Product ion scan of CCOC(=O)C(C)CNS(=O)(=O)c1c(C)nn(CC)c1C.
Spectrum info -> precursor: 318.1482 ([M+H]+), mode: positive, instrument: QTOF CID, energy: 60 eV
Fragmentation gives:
strong (>30%): 95.061 109.077 124.100
medium (5-30%): 96.069 97.076 108.081 109.991 123.092 159.022
weak (<5%): 80.050 81.045 81.057 111.055 139.088 141.012 187.054
Ion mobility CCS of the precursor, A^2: 170.4
